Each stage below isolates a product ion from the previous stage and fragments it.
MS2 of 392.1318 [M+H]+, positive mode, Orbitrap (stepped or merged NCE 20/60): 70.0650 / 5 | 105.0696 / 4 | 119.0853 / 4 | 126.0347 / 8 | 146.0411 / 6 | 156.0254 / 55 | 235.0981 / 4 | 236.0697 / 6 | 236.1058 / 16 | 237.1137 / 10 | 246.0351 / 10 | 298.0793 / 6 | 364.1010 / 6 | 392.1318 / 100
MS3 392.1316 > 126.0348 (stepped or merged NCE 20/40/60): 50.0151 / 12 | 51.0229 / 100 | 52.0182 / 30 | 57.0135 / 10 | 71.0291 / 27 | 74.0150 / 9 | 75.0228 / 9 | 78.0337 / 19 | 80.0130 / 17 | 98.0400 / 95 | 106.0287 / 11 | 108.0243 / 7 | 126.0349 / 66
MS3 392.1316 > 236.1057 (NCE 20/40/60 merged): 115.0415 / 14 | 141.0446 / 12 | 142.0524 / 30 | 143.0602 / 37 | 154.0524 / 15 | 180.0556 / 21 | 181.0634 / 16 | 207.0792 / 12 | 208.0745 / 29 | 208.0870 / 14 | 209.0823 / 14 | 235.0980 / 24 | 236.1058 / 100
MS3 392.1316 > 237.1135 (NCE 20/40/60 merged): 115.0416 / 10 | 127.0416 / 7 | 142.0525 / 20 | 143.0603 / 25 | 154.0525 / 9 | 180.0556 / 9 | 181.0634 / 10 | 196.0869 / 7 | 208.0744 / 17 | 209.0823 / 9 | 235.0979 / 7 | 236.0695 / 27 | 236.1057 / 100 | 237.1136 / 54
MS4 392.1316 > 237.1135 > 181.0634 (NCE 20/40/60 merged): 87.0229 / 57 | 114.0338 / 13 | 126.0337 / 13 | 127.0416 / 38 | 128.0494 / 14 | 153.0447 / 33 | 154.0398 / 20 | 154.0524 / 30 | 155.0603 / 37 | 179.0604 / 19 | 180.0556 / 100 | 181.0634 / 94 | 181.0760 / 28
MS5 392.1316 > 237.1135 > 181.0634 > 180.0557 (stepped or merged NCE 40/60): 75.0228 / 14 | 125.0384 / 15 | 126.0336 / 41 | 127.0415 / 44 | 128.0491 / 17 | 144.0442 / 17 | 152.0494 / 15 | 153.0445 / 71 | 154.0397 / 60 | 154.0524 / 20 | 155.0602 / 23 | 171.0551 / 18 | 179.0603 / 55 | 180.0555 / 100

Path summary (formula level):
C21H16F2N5O+ -(C7H4F2NO)-> C14H12N4+
C21H16F2N5O+ -(C7H3F2NO)-> C14H13N4+
- Assigned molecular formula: C21H15F2N5O
- Inferred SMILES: Nc1ccc(F)c(C(=O)c2c[nH]c3ncc(-c4cnc(C5CC5)nc4)cc23)c1F
